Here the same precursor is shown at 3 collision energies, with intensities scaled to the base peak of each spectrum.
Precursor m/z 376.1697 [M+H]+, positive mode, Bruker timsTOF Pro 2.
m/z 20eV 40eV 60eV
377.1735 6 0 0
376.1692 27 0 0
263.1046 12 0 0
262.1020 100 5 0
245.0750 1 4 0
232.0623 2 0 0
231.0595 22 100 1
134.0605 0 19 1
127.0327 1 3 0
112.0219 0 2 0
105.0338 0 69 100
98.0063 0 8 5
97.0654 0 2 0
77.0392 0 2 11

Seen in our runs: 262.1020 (C13H16N3OS+) tops the low-energy scan, 105.0338 (C7H5O+) tops the high-energy scan.
{"fragments": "262.1020 C13H16N3OS+; 231.0595 C12H11N2OS+; 134.0605 C8H8NO+; 105.0338 C7H5O+; 77.0392 C6H5+", "formula": "C19H25N3O3S", "smiles": "CN(Cc1csc(CNC(=O)c2ccccc2)n1)C1(CO)CCOCC1"}
